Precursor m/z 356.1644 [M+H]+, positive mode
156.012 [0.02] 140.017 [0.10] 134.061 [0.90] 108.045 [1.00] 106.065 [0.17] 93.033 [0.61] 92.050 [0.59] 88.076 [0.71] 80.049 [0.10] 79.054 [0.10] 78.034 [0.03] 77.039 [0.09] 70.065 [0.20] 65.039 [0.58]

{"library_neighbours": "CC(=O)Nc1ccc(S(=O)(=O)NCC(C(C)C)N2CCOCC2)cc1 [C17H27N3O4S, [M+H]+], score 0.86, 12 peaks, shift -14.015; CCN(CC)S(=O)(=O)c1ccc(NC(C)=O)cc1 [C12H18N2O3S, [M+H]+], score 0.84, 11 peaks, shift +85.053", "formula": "C16H25N3O4S", "precursor_ion": "C16H26N3O4S+", "name": "N-(4-{[2-methyl-2-(morpholin-4-yl)propyl]sulfamoyl}phenyl)acetamide", "smiles": "CC(=O)Nc1ccc(S(=O)(=O)NCC(C)(C)N2CCOCC2)cc1", "instrument": "Bruker timsTOF Pro 2", "collision_energy": "60 eV", "ccs": "185.3"}
